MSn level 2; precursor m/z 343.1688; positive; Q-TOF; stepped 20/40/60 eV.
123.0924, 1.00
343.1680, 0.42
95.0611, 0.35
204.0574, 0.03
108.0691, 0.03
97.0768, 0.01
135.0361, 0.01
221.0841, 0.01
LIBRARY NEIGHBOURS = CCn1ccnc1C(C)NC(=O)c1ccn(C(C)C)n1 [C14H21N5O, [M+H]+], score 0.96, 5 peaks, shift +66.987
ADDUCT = [M+H]+
NEUTRAL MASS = 342.1604
FORMULA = C17H19FN6O
FRAGMENTS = 204.0574 C10H7FN3O+
SMILES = CCn1ccnc1C(C)NC(=O)c1nc(C)n(-c2ccc(F)cc2)n1
NAME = N-[1-(1-ethyl-1H-imidazol-2-yl)ethyl]-1-(4-fluorophenyl)-5-methyl-1H-1,2,4-triazole-3-carboxamide
